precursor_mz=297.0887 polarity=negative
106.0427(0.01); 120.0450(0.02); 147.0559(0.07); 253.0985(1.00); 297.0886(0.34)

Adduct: [M-H]-
Formula: C16H14N2O4
Fragments: 253.0985 C15H13N2O2-; 147.0559 C8H7N2O-
Groups: carboxylic acid, amide, benzene ring, pyridine
Smiles: O=C(O)c1ccc(C(=O)N2CCOc3ccccc3C2)cn1
Instrument: Bruker timsTOF Pro 2
Collision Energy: stepped 20/40/60 eV
Ccs: 177.1
